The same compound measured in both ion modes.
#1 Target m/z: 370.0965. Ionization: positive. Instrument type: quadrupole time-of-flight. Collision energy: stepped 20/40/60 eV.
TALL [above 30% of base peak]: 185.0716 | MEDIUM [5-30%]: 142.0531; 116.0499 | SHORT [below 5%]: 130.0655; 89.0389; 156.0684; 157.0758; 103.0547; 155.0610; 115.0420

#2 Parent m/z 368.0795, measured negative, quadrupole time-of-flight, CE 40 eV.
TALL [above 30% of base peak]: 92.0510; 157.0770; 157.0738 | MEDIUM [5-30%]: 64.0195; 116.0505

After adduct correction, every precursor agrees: 369.0892 from 370.0965 as [M+H]+; 369.0868 from 368.0795 as [M-H]-.
Best-fit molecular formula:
C19H16ClN3O3
Product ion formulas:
from the [M+H]+ precursor, 185.0716 C11H9N2O+, 142.0531 C9H6N2+, 116.0499 C8H6N+
Best-matching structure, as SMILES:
c1c(C(=O)Nc2ccc(C(=O)OC)c(Cl)c2)nn(-c2ccccc2)c1C
Identified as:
methyl 2-chloro-4-(5-methyl-1-phenyl-1H-pyrazole-3-amido)benzoate
